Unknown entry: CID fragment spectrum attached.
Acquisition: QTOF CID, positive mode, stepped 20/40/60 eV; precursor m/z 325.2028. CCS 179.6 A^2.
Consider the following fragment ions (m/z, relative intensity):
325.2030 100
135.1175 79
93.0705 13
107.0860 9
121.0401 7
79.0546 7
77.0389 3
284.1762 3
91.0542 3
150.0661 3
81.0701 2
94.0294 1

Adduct [M+H]+ -> M = 325.2028 - 1.0073 = 324.1955 Da
Even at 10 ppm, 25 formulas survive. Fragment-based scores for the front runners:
C19H24N4O +1.6 ppm, 100%
C16H25FN4O2 -1.9 ppm, 100%
C17H29N2O2P -3.5 ppm, 98%
C18H29ClN2O -4.1 ppm, 98%
Fragment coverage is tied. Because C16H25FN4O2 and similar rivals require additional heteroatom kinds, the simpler C19H24N4O is chosen (+1.6 ppm; RDBE 10).
Annotated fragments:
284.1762 C17H22N3O+, loss of acetonitrile (C2H3N)
135.1175 C10H15+, loss of C9H10N4O
121.0401 C6H5N2O+, loss of C13H20N2
107.0860 C8H11+, loss of C11H14N4O
93.0705 C7H9+, loss of C12H16N4O
79.0546 C6H7+, loss of C13H18N4O
Possible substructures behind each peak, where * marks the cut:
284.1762 *CN(C(=O)c1cncnc1C)C12CC3CC(CC(C3)C1)C2
135.1175 *C12CC3CC(CC(C3)C1)C2
121.0401 *C(=O)c1cncnc1C
Conclusion: N-(adamantan-1-yl)-N-(2-cyanoethyl)-4-methylpyrimidine-5-carboxamide, C19H24N4O, Cc1ncncc1C(=O)N(CCC#N)C12CC3CC(CC(C3)C1)C2.
